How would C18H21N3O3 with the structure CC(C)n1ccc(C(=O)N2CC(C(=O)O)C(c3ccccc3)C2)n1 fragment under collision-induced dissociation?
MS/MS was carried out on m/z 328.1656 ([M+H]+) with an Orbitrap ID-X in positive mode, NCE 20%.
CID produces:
95.0241 0.021 (C4H3N2O+); 129.0699 0.023 (C10H9+);
137.0711 0.149 (C7H9N2O+); 145.0649 0.025 (C10H9O+);
155.0815 1.000; 174.0915 0.181 (C11H12NO+);
310.1553 0.056 (C18H20N3O2+); 328.1656 0.806 (C18H22N3O3+)
